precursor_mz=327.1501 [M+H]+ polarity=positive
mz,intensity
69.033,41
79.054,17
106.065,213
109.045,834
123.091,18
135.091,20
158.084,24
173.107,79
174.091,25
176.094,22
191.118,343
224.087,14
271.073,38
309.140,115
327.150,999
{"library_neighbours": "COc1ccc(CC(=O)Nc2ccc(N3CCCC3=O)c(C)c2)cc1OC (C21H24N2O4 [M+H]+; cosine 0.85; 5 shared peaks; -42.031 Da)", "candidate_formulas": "C12H27N2O4PS (-0.3 ppm), C19H19FN2O2 (-0.7 ppm), C13H27ClN2O3S (-0.8 ppm), C22H18N2O (+2.8 ppm), C21H23ClO (-2.8 ppm); 23 CHNOPSFCl formulas within 5 ppm", "formula": "C19H19FN2O2", "fragments": "191.118 C11H15N2O+; 109.045 C7H6F+; 106.065 C7H8N+", "smiles": "Cc1ccc(NC(=O)Cc2ccc(F)cc2)cc1N1CCCC1=O", "instrument": "Orbitrap ID-X", "collision_energy": "merged NCE 20/45/60"}
